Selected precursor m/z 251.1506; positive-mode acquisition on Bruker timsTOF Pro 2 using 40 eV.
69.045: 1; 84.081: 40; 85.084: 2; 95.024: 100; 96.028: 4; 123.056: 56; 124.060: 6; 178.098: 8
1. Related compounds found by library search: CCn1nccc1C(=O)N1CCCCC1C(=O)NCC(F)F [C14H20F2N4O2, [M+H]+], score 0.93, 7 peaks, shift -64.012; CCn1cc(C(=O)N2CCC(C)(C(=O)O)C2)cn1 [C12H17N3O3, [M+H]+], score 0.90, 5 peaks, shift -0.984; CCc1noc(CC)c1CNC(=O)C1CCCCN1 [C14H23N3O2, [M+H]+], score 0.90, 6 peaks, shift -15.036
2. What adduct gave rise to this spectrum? [M+H]+
3. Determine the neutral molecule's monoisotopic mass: 250.1430
4. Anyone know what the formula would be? C12H18N4O2
5. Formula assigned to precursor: C12H19N4O2+
6. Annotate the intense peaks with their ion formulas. 178.098 C9H12N3O+, 123.056 C6H7N2O+, 95.024 C4H3N2O+, 84.081 C5H10N+
7. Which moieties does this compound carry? amide; piperidine; pyrazole
8. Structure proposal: CCn1nccc1C(=O)N1CCCCC1C(N)=O
